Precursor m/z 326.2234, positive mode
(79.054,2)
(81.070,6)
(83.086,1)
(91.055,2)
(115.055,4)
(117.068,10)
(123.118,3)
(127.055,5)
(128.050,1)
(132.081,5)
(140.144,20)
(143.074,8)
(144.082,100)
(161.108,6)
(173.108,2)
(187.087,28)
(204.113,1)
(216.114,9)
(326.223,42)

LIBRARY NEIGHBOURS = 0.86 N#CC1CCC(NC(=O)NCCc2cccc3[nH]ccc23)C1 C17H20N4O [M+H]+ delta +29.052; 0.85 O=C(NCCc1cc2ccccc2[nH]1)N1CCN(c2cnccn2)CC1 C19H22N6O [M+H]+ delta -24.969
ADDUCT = [M+H-H2O]+
CANDIDATE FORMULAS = C20H29N3O2 (+2.1 ppm), C10H27F2N9O2 (+3.2 ppm), C17H33ClF3N (+3.9 ppm), C15H30ClN7 (+4.6 ppm); 21 CHNOPSFCl formulas within 10 ppm
FORMULA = C20H29N3O2
PRECURSOR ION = C20H28N3O+
FRAGMENTS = 187.087 C11H11N2O+, 144.082 C10H10N+, 140.144 C9H18N+
SMILES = CC(O)(CNC(=O)NCCc1c[nH]c2ccccc12)C1CCCCC1
NAME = 1-(2-cyclohexyl-2-hydroxypropyl)-3-[2-(1H-indol-3-yl)ethyl]urea
INSTRUMENT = Bruker timsTOF Pro 2
COLLISION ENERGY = 20/40/60 eV combined
CCS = 176.1
